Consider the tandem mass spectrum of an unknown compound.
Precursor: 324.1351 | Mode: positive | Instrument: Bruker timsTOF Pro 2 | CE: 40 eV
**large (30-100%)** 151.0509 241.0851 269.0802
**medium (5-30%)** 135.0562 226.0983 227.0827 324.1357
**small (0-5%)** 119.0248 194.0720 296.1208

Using [M+H]+, the arithmetic 324.1351 - 1.0073 gives 323.1278 Da for M.
Even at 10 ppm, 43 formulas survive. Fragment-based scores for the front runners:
C18H17N3O3 +2.6 ppm, 100%
C13H18ClN7O +5.2 ppm, 77%
C13H17F4N3O2 +6.6 ppm, 76%
C13H26ClN3S2 +6.7 ppm, 77%
C11H14FN9O2 +7.3 ppm, 80%
Scoring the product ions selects C18H17N3O3 (mass error +2.6 ppm, RDBE 12).
My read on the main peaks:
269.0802 C14H11N3O3+, loss of C4H7
226.0983 C13H12N3O+, loss of C5H6O2
135.0562 C7H7N2O+, loss of C11H11NO2
Substructures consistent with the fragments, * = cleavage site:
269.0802 *Oc1ccccc1-c1nc(-c2ccnc(OC)c2)no1
The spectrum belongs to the C18H17N3O3 compound COc1cc(-c2noc(-c3ccccc3OCC3CC3)n2)ccn1.
